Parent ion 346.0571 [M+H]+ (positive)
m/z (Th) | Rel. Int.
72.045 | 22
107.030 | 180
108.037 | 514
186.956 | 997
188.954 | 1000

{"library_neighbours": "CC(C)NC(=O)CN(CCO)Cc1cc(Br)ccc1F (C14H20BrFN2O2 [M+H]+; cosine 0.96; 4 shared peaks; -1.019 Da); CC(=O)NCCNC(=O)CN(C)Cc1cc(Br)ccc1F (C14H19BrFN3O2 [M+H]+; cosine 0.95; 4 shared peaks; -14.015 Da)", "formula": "C13H17BrFN3O2", "smiles": "CNC(=O)NC(=O)CCN(C)Cc1cc(Br)ccc1F", "instrument": "Bruker timsTOF Pro 2", "collision_energy": "60 eV", "ccs": "168.3"}
